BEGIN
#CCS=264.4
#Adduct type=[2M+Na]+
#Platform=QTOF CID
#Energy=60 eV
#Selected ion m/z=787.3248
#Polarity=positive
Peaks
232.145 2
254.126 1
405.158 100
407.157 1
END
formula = C17H26N4O4S
smiles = O=C(c1[nH]nc2c1CCCC2)N1CCCC(S(=O)(=O)N2CCOCC2)C1
